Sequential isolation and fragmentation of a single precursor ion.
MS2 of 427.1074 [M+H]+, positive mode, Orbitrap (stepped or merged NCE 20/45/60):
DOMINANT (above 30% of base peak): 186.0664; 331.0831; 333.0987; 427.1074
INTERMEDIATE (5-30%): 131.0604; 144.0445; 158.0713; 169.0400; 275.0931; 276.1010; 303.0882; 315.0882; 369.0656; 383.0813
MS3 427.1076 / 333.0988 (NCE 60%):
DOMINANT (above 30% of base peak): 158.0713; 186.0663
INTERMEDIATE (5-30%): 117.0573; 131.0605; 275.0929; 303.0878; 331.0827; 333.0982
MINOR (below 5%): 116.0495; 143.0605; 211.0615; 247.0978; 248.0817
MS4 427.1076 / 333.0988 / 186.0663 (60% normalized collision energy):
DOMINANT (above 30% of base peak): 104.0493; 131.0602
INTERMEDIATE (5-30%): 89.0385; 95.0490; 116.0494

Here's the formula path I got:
C20H19N4O5S+, minus C2H6O2S gives C18H13N4O3+
FORMULA	C20H18N4O5S
SMILES	CS(=O)(=O)c1nn(-c2ccccc2)c2nc(-c3cccc(OC)c3OC)[nH]c(=O)c12
